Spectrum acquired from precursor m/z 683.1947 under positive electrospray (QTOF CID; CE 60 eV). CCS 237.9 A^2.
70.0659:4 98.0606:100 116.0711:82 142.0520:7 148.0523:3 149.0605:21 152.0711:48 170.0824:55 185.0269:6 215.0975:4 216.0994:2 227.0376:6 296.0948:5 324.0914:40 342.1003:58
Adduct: [2M+H]+
Neutral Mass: 341.0933
Formula: C15H19NO6S
Precursor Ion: C30H39N2O12S2+
Fragments: 342.1003 C15H20NO6S+; 116.0711 C5H10NO2+; 98.0606 C5H8NO+
Diagnostic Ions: 70.0659 = pyrrolinium (proline/pyrrolidine immonium)
Smiles: CS(=O)(=O)c1ccc(OCCC(=O)N2CCC(C(=O)O)C2)cc1
